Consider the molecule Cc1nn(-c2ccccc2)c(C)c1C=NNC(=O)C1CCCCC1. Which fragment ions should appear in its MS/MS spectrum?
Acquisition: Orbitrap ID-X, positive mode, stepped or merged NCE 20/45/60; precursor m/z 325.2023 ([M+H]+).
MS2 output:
m/z 325.202/1000 | 198.103/538 | 118.065/332 | 215.129/188 | 83.085/161 | 173.108/138 | 55.054/99 | 128.107/79 | 95.049/70 | 142.053/37 | 157.076/34 | 130.065/30 | 105.045/27
